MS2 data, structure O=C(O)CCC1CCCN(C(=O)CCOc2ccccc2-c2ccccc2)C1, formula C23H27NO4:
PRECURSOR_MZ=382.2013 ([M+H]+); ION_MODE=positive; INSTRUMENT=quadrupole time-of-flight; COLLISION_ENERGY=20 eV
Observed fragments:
140.107:42 158.118:16 194.118:4 212.129:66 225.092:3 382.202:100
CCS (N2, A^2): 190.3
